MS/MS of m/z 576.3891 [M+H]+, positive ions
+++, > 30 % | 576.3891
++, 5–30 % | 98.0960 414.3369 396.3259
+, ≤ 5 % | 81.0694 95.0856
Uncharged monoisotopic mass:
575.3822
Candidate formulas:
C29H57F4NOS2 (+0.1 ppm), C27H54FN7OS2 (+0.5 ppm), C33H53NO7 (-0.7 ppm), C29H55ClFN5OS (+3.2 ppm), C27H55ClN7O2P (-4.4 ppm); 62 CHNOPSFCl formulas within 5 ppm
Suggest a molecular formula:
C33H53NO7
Structure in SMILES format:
CC1CCC2C(C)C3CCC4C(CC5C4CC(=O)C4CCC(OC6OC(CO)C(O)C(O)C6O)CC45C)C3CN2C1
Name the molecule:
6-oxocevan-2-yl hexopyranoside
MS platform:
Orbitrap ID-X
Collision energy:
merged NCE 20/60/75
